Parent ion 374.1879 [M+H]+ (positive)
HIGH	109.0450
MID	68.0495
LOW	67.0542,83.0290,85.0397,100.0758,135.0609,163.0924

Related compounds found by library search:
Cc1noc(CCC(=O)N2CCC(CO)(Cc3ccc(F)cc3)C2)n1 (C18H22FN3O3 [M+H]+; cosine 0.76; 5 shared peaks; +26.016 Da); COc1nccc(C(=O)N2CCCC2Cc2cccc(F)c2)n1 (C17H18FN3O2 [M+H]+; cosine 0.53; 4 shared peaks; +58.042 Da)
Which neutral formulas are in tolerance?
C20H24FN3O3 (+1.2 ppm), C16H23N9S (+2.4 ppm), C14H25FN7O2P (+4.0 ppm); 69 CHNOPSFCl formulas within 10 ppm
Predicted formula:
C20H24FN3O3
Can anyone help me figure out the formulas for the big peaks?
163.0924 C11H12F+, 109.0450 C7H6F+, 68.0495 C4H6N+
Compound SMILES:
COC1CC(c2nnc(C)o2)N(C(=O)C2(c3cccc(F)c3)CCCC2)C1
Instrument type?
Bruker timsTOF Pro 2
Collision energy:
60 eV
Collision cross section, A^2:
184.9
